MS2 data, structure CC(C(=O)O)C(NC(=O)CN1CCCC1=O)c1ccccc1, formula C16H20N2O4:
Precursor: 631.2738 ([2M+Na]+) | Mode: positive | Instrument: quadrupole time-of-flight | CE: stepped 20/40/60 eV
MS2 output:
165.0636, 0.06 "C6H10N2NaO2+"
166.0481, 0.09 "C6H9NNaO3+"
327.1323, 1.00 "C16H20N2NaO4+"
Collision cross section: 246.0
